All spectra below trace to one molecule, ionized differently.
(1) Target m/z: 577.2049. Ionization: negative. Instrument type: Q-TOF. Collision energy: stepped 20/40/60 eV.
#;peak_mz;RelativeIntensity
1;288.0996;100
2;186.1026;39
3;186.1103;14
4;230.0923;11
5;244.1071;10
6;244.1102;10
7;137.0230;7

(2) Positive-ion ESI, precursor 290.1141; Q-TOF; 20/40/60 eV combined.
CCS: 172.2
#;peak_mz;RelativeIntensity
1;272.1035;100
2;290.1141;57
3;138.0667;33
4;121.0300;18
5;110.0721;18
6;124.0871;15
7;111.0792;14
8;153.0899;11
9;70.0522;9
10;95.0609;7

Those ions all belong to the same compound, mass 289.1061 from 577.2049 as [2M-H]-, 289.1068 from 290.1141 as [M+H]+.
FORMULA	C14H15N3O4
FRAGMENTS	from the [M+H]+ precursor, 272.1035 C14H14N3O3+; 138.0667 C6H8N3O+; 124.0871 C6H10N3+; 121.0300 C7H5O2+; 110.0721 C5H8N3+
SMILES	Cc1n[nH]c(C)c1NC(=O)COc1cccc(C(=O)O)c1
